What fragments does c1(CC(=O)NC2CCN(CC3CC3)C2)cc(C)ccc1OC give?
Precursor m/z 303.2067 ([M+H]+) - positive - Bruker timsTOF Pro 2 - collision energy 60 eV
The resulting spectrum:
strong (>30%): 79.054 [C6H7+] 105.070 [C8H9+]
medium (5-30%): 70.065 [C4H8N+] 77.039 [C6H5+] 103.055 [C8H7+] 135.081 [C9H11O+]
weak (<5%): 87.092 [C4H11N2+] 107.086 [C8H11+]
CCS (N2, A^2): 176.7
